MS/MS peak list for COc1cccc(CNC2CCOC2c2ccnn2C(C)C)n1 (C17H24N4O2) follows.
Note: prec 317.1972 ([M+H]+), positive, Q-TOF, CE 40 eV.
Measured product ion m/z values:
big peaks, 30-100%: m/z 122.0609 / 134.0719 / 123.0799 / 81.0455 / 121.0768 / 135.0792 / 109.0768 / 148.0876 / 161.1079
mid-size peaks, 5-30%: m/z 110.0608 / 137.0720 / 149.1079
Collision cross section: 170.7
